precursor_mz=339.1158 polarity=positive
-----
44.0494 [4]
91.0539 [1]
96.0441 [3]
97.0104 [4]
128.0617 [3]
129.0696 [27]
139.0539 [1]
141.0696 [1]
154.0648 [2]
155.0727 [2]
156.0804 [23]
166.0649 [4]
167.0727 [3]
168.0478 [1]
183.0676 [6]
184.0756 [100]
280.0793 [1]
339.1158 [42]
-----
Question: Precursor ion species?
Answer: [M+H]+
Question: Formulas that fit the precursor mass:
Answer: C19H18N2O2S (-1.1 ppm), C13H21Cl2FN4O (+2.6 ppm), C14H21F3N2S2 (-3.9 ppm), C11H17ClF2N6O2 (+4.6 ppm); 39 CHNOPSFCl formulas within 5 ppm
Question: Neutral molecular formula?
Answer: C19H18N2O2S
Question: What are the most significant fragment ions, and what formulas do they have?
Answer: 184.0756 C12H10NO+, 183.0676 C12H9NO+, 166.0649 C12H8N+, 156.0804 C11H10N+, 44.0494 C2H6N+
Question: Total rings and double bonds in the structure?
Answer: 12
Question: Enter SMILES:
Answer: CN(Cc1cccnc1Oc1ccccc1)C(=O)Cc1cccs1
Question: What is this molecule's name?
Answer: N-METHYL-N-[(2-PHENOXYPYRIDIN-3-YL)METHYL]-2-(THIOPHEN-2-YL)ACETAMIDE
Question: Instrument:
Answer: Orbitrap ID-X
Question: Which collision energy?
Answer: merged NCE 20/30/60
